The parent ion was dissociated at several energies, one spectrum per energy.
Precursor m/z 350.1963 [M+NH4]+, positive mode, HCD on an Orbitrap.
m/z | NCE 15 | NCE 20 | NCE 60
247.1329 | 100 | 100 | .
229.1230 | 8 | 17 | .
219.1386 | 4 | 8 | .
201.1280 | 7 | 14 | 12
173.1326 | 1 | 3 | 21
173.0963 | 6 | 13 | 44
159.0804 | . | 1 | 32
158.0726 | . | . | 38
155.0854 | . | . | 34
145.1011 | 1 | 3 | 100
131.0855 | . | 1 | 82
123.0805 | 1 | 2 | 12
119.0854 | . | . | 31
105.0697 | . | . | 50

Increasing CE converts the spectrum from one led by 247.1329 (C15H19O3+) to one led by 145.1011 (C11H13+).
{"fragments": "247.1329 C15H19O3+, 229.1230 C15H17O2+, 201.1280 C14H17O+, 173.1326 C13H17+, 173.0963 C12H13O+, 159.0804 C11H11O+, 158.0726 C11H10O+, 155.0854 C12H11+", "formula": "C19H24O5", "smiles": "C=C(C)C(=O)OC1C2C(CC(C)C3C=CC(=O)C31C)OC(=O)C2C", "name": "Arnicolide D", "main_genus": "Arnica"}
